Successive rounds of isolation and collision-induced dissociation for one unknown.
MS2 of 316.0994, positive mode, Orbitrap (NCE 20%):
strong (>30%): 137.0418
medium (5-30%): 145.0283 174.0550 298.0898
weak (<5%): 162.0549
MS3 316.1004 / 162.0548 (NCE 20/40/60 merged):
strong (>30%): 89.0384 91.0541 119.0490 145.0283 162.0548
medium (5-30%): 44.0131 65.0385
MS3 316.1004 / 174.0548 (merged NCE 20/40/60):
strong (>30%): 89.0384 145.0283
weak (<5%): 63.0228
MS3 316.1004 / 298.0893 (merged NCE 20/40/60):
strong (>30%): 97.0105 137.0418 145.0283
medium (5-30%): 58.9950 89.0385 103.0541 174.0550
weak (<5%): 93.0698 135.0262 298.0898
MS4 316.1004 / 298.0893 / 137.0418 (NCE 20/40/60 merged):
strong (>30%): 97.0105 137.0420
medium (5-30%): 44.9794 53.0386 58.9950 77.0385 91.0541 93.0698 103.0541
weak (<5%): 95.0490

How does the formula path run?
C17H18NO3S+, minus C8H10OS gives C9H8NO2+
C17H18NO3S+, minus C7H10OS gives C10H8NO2+
C17H18NO3S+, minus H2O gives C17H16NO2S+, minus C9H7NO2 gives C8H9S+
Q: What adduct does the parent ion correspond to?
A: [M+H]+
Q: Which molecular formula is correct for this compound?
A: C17H17NO3S
Q: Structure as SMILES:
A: CC(O)(CNC(=O)c1cc2ccccc2o1)Cc1ccsc1
